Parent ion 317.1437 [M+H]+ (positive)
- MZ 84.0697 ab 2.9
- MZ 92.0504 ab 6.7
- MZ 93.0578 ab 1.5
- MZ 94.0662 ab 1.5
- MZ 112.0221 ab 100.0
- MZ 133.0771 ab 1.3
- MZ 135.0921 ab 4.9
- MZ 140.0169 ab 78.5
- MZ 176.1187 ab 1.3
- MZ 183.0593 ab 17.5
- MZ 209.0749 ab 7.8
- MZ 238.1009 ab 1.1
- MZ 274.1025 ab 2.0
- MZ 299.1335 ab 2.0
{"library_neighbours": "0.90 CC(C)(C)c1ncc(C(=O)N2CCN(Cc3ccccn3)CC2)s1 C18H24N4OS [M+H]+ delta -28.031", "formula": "C16H20N4OS", "precursor_ion": "C16H21N4OS+", "fragments": "209.0749 C10H13N2OS+, 183.0593 C8H11N2OS+, 140.0169 C6H6NOS+, 112.0221 C5H6NS+, 92.0504 C6H6N+", "smiles": "CCc1ncc(C(=O)N2CCN(Cc3ccccn3)CC2)s1", "instrument": "Bruker timsTOF Pro 2", "collision_energy": "40 eV", "ccs": "178.1"}
